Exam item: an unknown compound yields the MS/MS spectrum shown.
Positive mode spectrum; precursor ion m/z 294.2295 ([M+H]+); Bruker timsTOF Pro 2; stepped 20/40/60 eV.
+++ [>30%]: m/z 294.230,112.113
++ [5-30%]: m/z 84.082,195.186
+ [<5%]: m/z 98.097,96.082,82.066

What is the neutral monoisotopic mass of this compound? 293.2216. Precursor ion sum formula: C15H28N5O+. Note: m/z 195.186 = C12H23N2+. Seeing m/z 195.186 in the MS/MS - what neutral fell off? C3H5N3O. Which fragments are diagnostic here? 84.082 = tetrahydropyridinium (piperidine type). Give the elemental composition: C15H27N5O. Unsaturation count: 5. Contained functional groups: alcohol; tertiary amine; piperidine; pyrrolidine. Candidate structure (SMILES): CN1CCCC1CCN1CCCC(n2cc(CO)nn2)C1.
